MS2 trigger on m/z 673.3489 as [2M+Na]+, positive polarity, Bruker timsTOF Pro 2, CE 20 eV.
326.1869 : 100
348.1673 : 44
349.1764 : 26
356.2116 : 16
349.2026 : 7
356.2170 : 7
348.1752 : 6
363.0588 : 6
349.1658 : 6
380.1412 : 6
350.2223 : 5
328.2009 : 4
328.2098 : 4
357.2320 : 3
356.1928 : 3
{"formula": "C19H23N3O2", "rdbe": "10"}
